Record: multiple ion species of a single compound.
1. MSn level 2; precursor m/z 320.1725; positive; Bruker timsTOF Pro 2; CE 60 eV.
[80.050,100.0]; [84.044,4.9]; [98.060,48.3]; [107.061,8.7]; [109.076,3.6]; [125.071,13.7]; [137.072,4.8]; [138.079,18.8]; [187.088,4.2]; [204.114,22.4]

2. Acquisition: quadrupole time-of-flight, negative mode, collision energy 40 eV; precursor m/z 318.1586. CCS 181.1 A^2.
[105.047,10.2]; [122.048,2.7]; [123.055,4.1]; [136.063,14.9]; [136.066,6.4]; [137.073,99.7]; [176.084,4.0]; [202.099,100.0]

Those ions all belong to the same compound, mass 319.1652 from 320.1725 as [M+H]+; 319.1659 from 318.1586 as [M-H]-.
1. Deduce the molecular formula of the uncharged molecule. C15H21N5O3
2. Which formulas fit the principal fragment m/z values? from the [M+H]+ precursor, 204.114 C11H14N3O+; 125.071 C6H9N2O+; 107.061 C6H7N2+; 98.060 C5H8NO+; 80.050 C5H6N+
3. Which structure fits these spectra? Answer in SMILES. CCc1cc(O)nc(CN2CC(OC)CC2c2nc(C)no2)n1
